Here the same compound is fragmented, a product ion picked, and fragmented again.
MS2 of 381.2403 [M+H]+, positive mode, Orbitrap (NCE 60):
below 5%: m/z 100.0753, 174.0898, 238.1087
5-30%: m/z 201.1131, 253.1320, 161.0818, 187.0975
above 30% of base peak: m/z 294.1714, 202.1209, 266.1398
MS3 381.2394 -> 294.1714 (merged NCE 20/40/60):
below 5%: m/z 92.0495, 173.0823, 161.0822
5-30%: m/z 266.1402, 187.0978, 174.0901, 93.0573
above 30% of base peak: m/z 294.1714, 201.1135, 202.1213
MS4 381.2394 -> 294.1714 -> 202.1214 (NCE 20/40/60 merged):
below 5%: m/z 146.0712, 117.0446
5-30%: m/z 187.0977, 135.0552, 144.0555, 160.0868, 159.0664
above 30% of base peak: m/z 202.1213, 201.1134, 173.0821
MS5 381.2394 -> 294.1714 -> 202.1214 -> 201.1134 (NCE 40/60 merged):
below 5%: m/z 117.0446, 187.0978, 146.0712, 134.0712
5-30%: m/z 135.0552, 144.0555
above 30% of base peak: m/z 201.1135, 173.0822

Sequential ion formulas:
C21H29N6O+ -(C4H9NO)-> C17H20N5+ -(C6H6N)-> C11H14N4+ -(H)-> C11H13N4+
Molecular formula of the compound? C21H28N6O. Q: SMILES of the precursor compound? Cc1c(C)n(Cc2ccncc2)c2ncnc(NCCCN3CCOCC3)c12.
